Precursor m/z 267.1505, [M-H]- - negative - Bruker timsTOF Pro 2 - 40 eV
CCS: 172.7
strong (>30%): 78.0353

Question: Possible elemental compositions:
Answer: C9H22ClFN6 (-0.3 ppm), C17H20N2O (+0.8 ppm), C9H24N4O3S (+3.2 ppm), C15H25O2P (-5.4 ppm), C7H21FN8S (-6.0 ppm); 14 CHNOPSFCl formulas within 10 ppm
Question: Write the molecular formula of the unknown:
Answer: C17H20N2O
Question: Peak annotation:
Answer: 78.0353 C5H4N-
Question: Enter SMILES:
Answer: Cc1ccc(CCCNC(=O)c2ccncc2)c(C)c1
